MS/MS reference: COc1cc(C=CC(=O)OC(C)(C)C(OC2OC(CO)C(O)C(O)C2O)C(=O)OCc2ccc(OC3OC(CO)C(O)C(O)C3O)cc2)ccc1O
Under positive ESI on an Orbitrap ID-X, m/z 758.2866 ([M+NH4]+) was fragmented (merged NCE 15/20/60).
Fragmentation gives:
strong (>30%): 311.1128 177.0549 145.0285 107.0490
medium (5-30%): 283.0969 117.0334
weak (<5%): 339.1074 293.1026 159.0441 149.0598 95.0490 89.0384
